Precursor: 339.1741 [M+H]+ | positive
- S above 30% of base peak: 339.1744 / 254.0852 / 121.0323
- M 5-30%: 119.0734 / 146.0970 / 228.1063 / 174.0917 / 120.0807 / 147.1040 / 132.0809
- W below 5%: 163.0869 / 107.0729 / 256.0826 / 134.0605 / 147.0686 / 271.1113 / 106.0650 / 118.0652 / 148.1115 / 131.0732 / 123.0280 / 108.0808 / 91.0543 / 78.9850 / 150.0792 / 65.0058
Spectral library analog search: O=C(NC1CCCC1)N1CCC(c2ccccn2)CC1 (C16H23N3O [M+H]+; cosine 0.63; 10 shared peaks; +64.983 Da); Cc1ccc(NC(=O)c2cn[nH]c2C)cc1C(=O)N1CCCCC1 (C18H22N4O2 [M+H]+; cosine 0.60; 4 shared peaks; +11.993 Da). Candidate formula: C17H26N2O3S. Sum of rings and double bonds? 6. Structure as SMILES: Cc1cc(C(=O)NC2CCCC2)ccc1NCCCS(C)(=O)=O. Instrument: Bruker timsTOF Pro 2. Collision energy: stepped 20/40/60 eV. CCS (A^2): 188.5.
